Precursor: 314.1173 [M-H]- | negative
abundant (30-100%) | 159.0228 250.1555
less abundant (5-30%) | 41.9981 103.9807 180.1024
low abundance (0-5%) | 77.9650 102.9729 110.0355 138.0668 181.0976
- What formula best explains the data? C13H21N3O4S
- Calculated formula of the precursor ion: C13H20N3O4S-
- Major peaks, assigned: 181.0976 C9H13N2O2-, 180.1024 C10H14NO2-, 159.0228 C5H7N2O2S-, 103.9807 C2H2NO2S-, 102.9729 C2HNO2S-
- Annotated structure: CC1CCC(O)(c2nc(CS(=O)(=O)NC3CC3)no2)CC1
- MS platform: Orbitrap ID-X
- CE: NCE 15
